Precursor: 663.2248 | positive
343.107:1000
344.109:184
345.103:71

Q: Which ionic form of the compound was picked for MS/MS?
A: [2M+Na]+
Q: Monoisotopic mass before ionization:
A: 320.1170
Q: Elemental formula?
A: C14H19F3N2OS
Q: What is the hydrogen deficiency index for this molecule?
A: 5
Q: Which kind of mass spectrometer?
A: Bruker timsTOF Pro 2
Q: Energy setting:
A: 20 eV
Q: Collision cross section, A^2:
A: 242.6
